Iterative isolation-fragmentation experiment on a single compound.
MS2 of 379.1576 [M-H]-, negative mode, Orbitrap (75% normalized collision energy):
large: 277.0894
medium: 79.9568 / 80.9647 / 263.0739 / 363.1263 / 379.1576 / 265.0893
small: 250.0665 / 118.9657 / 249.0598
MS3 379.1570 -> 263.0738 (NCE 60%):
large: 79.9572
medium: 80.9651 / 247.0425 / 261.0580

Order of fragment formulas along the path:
C20H27O5S- -(C6H12O2)-> C14H15O3S-
Proposed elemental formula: C20H28O5S. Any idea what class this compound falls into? Lipids and lipid-like molecules > Prenol lipids > Diterpenoids. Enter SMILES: c1c2c(cc(S(=O)(=O)O)c1C(C)C)C1(C)CCCC(C)(C(=O)O)C1CC2. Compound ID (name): Ecabet.
